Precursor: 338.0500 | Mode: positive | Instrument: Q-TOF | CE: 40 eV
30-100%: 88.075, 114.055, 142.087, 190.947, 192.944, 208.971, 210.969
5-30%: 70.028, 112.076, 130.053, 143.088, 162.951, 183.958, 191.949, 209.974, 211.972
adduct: [M+H]+
formula: C14H16BrN3O2
smiles: C(#N)c1cc(Br)ccc1NCCC(=O)N1CCOCC1
